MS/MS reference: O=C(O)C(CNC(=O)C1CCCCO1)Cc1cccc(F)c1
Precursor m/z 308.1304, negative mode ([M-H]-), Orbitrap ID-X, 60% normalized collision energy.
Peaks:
m=41.998 i=100 CNO- / m=72.009 i=7 C2H2NO2- / m=83.050 i=3 C5H7O- / m=110.061 i=3 C6H8NO- / m=128.071 i=48 C6H10NO2-
